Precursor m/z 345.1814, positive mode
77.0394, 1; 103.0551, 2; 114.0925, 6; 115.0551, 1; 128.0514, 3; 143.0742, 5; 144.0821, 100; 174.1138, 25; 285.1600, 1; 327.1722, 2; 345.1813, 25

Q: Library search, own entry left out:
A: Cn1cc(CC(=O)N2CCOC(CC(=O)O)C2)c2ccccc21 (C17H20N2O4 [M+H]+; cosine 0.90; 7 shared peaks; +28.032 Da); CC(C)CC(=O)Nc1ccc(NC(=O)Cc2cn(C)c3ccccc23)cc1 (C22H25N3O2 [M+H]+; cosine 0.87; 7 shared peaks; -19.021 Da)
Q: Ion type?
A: [M+H]+
Q: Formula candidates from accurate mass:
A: C11H26ClFN6O3 (+0.7 ppm), C14H27F3N2O2S (-1.2 ppm), C19H24N2O4 (+1.5 ppm), C20H20N6 (-2.4 ppm), C13H26F2N2O6 (-5.1 ppm); 52 CHNOPSFCl formulas within 10 ppm
Q: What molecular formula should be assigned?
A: C19H24N2O4
Q: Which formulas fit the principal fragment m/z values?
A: 174.1138 C8H16NO3+; 144.0821 C10H10N+; 143.0742 C10H9N+; 128.0514 C9H6N+; 114.0925 C6H12NO+
Q: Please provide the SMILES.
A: Cn1cc(CC(=O)N(CCC(=O)O)CC2CCCO2)c2ccccc21
Q: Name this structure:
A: 3-[2-(1-methyl-1H-indol-3-yl)-N-[(oxolan-2-yl)methyl]acetamido]propanoic acid
Q: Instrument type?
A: Bruker timsTOF Pro 2
Q: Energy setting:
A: stepped 20/40/60 eV
Q: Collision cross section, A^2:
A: 182.2
